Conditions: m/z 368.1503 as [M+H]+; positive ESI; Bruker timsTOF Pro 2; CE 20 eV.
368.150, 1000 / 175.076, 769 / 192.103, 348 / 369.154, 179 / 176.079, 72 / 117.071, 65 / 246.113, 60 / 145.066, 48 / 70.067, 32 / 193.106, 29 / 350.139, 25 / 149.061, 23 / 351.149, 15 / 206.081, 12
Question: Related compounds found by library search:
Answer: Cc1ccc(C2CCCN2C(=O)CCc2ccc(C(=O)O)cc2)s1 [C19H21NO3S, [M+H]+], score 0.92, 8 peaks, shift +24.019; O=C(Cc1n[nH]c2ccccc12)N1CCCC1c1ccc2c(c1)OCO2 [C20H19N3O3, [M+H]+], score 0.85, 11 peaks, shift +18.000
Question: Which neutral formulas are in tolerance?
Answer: C21H21NO5 (+2.9 ppm), C13H25N3O7S (+4.6 ppm), C16H22ClN5O3 (+5.2 ppm), C11H22ClF4N5O2 (+8.7 ppm), C16H25Cl2F2N3 (+10.0 ppm); 80 CHNOPSFCl formulas within 10 ppm
Question: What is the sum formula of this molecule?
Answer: C21H21NO5
Question: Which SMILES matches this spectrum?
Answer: O=C(O)c1ccc(CCC(=O)N2CCCC2c2ccc3c(c2)OCO3)cc1
